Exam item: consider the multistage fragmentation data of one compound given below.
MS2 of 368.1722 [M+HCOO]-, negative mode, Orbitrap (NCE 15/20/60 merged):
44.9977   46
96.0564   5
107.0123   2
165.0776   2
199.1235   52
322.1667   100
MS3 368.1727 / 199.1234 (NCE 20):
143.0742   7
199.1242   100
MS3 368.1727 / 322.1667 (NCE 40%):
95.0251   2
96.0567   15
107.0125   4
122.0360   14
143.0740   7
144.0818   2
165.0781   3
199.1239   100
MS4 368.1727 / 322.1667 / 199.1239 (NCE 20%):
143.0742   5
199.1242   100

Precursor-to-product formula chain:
C19H22N5O3-, minus C6H7N3O3 gives C13H15N2-
C19H22N5O3-, minus CH2O2 gives C18H20N5O-, minus C5H5N3O gives C13H15N2-
Formula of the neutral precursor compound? C18H21N5O. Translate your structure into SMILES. CC1=Nc2ccccc2C12CCN(C(=O)Nc1cnn(C)c1)CC2.
